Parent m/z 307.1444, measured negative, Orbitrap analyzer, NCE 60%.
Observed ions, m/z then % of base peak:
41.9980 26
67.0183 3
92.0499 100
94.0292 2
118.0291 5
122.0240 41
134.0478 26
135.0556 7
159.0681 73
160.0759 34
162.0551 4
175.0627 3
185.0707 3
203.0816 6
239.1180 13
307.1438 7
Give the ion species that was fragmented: [M-H]-. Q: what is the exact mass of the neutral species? 308.1525. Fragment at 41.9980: CNO-. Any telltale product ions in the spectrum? 41.9980 = cyanate. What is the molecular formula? C19H20N2O2. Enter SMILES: CC(NC(=O)c1ccc(NC(=O)C2CC2)cc1)c1ccccc1.
